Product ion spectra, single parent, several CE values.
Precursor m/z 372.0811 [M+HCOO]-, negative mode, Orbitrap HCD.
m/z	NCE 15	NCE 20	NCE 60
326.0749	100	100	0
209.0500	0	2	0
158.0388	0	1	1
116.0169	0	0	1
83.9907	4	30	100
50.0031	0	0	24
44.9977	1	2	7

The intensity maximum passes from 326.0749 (C12H16N5O2S2-) at low energy to 83.9907 (C3H2NS-) at high energy.
formula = C12H17N5O2S2
smiles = COCCc1nsc(NC(C)CNC(=O)c2ccsn2)n1
